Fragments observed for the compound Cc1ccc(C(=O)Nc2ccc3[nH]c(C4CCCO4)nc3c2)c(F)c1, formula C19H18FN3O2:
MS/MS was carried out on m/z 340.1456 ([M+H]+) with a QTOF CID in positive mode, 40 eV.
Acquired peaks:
137.0402 : 999 [C8H6FO+]
187.0869 : 161 [C11H11N2O+]
270.1036 : 269 [C15H13FN3O+]
283.1117 : 193
309.1274 : 179 [C18H16FN3O+]
310.1346 : 389 [C18H17FN3O+]
322.1353 : 752 [C19H17FN3O+]
340.1454 : 433 [C19H19FN3O2+]
